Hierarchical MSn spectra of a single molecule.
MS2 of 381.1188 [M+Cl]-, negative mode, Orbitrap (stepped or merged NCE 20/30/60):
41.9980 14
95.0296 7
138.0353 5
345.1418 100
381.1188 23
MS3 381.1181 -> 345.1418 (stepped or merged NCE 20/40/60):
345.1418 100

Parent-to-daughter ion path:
C19H20ClF2N2O2- -(ClH)-> C19H19F2N2O2-
{"formula": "C19H20F2N2O2", "smiles": "CC(C)(CNC(=O)c1cccc(F)c1)CNC(=O)c1cccc(F)c1", "name": "3-fluoro-N-{3-[(3-fluorobenzoyl)amino]-2,2-dimethylpropyl}benzamide"}
